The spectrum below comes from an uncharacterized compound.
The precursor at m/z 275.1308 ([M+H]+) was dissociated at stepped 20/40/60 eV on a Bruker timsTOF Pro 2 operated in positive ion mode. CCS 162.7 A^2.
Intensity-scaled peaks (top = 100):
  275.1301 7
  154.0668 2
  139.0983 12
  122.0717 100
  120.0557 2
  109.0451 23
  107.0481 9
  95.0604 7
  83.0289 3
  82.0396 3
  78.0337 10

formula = C14H15FN4O
smiles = O=C(Cc1ccc(F)cc1)NC1(c2nnc[nH]2)CCC1
